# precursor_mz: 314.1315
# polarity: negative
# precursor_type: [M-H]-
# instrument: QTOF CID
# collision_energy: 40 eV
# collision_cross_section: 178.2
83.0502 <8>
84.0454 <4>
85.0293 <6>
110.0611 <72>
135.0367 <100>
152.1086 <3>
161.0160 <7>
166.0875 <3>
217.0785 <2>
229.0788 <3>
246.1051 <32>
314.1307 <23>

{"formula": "C17H18FN3O2", "smiles": "N#Cc1cc(NC(=O)C2CCCN(C(=O)C3CC3)C2)ccc1F"}
